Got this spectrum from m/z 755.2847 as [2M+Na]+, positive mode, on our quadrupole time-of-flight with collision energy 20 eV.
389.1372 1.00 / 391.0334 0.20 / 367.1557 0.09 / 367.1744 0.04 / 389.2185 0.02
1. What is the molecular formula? C15H22N6O3S
